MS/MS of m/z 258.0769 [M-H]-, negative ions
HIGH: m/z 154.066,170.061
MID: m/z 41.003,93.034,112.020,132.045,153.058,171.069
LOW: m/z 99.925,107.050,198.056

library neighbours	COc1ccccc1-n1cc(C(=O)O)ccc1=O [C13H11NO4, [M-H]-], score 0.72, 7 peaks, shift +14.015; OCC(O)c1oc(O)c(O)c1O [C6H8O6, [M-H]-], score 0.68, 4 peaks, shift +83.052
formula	C14H13NO4
groups	carboxylic acid, methoxy, benzene ring, pyridine
smiles	COc1ccc(C)cc1-n1cc(C(=O)O)ccc1=O
instrument	Orbitrap ID-X
collision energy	NCE 60
